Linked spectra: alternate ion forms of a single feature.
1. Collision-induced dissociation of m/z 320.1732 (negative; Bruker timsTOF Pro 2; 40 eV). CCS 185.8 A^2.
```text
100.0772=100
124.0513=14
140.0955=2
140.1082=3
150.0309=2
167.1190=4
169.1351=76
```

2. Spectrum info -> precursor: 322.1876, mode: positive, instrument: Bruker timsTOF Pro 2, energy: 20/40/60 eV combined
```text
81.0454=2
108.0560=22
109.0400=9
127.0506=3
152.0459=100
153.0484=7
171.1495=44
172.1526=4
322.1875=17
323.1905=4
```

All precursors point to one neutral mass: 321.1805 from 320.1732 as [M-H]-; 321.1803 from 322.1876 as [M+H]+.
- So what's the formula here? C15H23N5O3
- Fragment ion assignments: from the [M-H]- precursor, 169.1351 C9H17N2O-, 167.1190 C9H15N2O-, 124.0513 C5H6N3O-, 100.0772 C5H10NO-
- Molecular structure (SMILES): COc1nccc(NC(=O)N2CCN(C(=O)C(C)(C)C)CC2)n1
- Best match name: 4-(2,2-dimethylpropanoyl)-N-(2-methoxypyrimidin-4-yl)piperazine-1-carboxamide
